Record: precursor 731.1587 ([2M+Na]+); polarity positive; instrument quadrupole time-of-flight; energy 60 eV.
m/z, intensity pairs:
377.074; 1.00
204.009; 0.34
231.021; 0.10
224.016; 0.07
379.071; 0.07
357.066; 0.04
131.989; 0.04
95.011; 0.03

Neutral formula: C16H16F2N2O3S. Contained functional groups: amide; benzene ring; thiophene. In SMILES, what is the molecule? O=C(CCNC(=O)c1ccsc1)NCc1ccccc1OC(F)F.
